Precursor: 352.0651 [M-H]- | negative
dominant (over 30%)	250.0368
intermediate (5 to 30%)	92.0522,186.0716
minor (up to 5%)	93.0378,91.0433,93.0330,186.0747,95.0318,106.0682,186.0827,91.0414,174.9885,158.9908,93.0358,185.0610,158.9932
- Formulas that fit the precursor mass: C11H23Cl2FNO4P (-0.6 ppm), C16H16FNO5S (-2.7 ppm), C21H17Cl2N (-4.0 ppm); 114 CHNOPSFCl formulas within 10 ppm
- Formula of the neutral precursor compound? C16H16FNO5S
- Top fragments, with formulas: 250.0368 C12H9FNO2S-; 91.0433 C6H5N-
- Calculate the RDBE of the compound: 9
- Structure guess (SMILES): CC(O)CN(c1ccccc1)S(=O)(=O)c1ccc(F)c(C(=O)O)c1
- MS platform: Bruker timsTOF Pro 2
- Which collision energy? 40 eV
- Collision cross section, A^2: 174.3
